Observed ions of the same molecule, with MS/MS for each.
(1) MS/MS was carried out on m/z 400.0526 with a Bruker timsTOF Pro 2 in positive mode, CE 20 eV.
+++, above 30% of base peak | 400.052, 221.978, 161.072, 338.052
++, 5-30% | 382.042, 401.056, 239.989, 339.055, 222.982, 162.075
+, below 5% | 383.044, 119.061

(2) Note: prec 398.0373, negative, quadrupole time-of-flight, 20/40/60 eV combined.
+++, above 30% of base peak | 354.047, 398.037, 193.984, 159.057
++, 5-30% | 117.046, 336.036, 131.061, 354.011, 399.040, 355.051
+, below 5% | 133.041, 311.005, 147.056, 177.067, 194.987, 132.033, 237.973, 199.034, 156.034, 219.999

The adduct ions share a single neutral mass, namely 399.0453 from 400.0526 as [M+H]+, 399.0446 from 398.0373 as [M-H]-.
{"formula": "C19H14ClN3O3S", "fragments": "from the [M-H]- precursor, 354.047 C18H13ClN3OS-, 336.036 C18H11ClN3S-, 193.984 C9H5ClNS-, 159.057 C9H7N2O-, 117.046 C7H5N2-", "smiles": "O=C(Nc1ccccc1N1CCOC1=O)c1csc(-c2cccc(Cl)c2)n1"}
